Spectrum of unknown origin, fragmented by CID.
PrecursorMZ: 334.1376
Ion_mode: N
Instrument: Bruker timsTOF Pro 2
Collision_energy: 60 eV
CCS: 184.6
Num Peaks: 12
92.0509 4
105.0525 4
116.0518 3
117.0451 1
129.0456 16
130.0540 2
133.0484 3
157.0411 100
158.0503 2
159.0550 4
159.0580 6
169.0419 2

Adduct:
[M-H]-
Give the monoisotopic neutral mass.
335.1445
What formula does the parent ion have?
C17H18F2N3O2-
Major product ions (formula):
159.0550 C9H7N2O-, 157.0411 C9H5N2O-, 129.0456 C8H5N2-, 105.0525 C5H7F2-, 92.0509 C6H6N-
Which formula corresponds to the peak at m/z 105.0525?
C5H7F2-
Precursor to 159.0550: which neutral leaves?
C8H11F2NO
Provide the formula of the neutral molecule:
C17H19F2N3O2
How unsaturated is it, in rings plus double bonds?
9
Substructure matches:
amide; tertiary amine; benzene ring; piperidine
What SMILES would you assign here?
O=C(Nc1ccc(-c2cnco2)cc1)C1CCN(CC(F)F)CC1
Exam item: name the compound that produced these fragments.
1-(2,2-difluoroethyl)-N-[4-(1,3-oxazol-5-yl)phenyl]piperidine-4-carboxamide
